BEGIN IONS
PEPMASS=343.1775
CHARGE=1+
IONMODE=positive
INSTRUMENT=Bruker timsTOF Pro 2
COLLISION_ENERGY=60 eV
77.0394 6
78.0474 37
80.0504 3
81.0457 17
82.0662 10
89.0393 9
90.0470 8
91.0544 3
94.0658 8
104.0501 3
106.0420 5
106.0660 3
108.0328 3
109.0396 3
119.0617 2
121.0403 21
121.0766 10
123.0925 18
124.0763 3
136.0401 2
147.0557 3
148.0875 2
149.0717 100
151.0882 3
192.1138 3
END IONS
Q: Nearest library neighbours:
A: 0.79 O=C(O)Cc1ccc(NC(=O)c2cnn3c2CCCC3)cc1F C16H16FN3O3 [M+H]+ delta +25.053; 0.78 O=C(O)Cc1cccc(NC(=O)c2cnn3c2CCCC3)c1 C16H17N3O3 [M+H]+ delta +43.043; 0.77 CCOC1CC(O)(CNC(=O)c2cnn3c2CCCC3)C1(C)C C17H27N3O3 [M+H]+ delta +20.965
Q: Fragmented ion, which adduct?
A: [M+H]+
Q: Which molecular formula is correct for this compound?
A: C18H22N4O3
Q: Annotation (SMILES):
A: CC(C)N(Cc1ccc([N+](=O)[O-])cc1)C(=O)c1cnn2c1CCCC2
Q: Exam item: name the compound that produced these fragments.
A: N-[(4-nitrophenyl)methyl]-N-(propan-2-yl)-4H,5H,6H,7H-pyrazolo[1,5-a]pyridine-3-carboxamide
